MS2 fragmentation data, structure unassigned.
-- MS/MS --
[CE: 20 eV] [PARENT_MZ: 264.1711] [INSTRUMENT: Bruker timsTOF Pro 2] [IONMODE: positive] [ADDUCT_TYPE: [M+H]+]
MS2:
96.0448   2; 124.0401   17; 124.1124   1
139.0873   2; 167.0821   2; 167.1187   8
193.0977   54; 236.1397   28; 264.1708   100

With [M+H]+ as the ion type, we get M = 264.1711 - 1.0073 = 263.1638.
Searched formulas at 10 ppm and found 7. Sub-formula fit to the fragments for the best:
C7H21N9S -0.9 ppm, 80%
C14H21N3O2 +1.7 ppm, 100%
C11H22FN3O3 -2.6 ppm, 26%
C9H22ClN7 +4.9 ppm, 89%
C7H18FN9O +7.6 ppm, 84%
m/z 167.1187 fits C14H21N3O2 (as C9H15N2O+) and rules out C9H22ClN7.
Since C14H21N3O2 explains more fragment intensity than any rival, it was chosen (+1.7 ppm, RDBE 6).
Explaining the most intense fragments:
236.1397 C12H18N3O2+, loss of ethylene (C2H4)
193.0977 C10H13N2O2+, loss of pyrrolidine (C4H9N)
167.1187 C9H15N2O+, loss of C5H7NO
124.0401 C6H6NO2+, loss of C8H16N2
Annotation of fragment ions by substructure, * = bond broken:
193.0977 *C1CCN(C(=O)c2oc(C)nc2C)C1
167.1187 *C(=O)N1CCC(N2CCCC2)C1
124.0401 *C(=O)c1oc(C)nc1C
Result: 1'-(2,4-dimethyl-1,3-oxazole-5-carbonyl)-1,3'-bipyrrolidine | C14H21N3O2 | Cc1nc(C)c(C(=O)N2CCC(N3CCCC3)C2)o1
